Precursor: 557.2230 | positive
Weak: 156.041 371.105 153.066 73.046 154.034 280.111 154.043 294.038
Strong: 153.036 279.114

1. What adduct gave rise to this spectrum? [2M+H]+
2. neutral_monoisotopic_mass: 278.1067
3. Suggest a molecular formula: C14H15FN2O3
4. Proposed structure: COc1ccc(C(=O)N(C)Cc2cc(C)on2)c(F)c1
5. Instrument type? Bruker timsTOF Pro 2
6. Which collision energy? 20/40/60 eV combined
